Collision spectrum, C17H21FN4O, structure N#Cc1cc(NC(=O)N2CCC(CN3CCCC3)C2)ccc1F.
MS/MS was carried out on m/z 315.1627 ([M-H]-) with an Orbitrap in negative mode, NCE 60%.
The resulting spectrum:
- 41.9981 | 16
- 89.9981 | 2
- 113.0140 | 6
- 133.0202 | 7
- 135.0359 | 12
- 141.0089 | 6
- 161.0150 | 100
